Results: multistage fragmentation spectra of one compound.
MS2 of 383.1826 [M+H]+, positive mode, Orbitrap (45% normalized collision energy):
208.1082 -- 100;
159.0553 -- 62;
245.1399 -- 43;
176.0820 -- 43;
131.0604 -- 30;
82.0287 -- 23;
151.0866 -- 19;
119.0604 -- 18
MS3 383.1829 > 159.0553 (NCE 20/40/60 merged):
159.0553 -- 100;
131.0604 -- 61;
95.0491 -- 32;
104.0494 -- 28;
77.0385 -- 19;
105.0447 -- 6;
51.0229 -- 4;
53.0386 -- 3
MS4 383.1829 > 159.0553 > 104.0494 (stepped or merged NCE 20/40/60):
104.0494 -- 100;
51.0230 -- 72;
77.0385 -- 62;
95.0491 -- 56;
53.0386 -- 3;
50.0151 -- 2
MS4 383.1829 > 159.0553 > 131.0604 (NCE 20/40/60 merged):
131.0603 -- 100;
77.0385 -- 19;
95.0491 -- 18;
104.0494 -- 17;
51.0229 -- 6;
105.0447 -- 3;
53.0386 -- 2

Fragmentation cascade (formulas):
C19H23N6O3+ -(C10H16N4O2)-> C9H7N2O+ -(C2HNO)-> C7H6N+
C19H23N6O3+ -(C10H16N4O2)-> C9H7N2O+ -(CO)-> C8H7N2+
{"formula": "C19H22N6O3", "smiles": "Cn1c(N2CCC(NC(=O)Cn3cnc4ccccc43)C2)cc(=O)n(C)c1=O"}
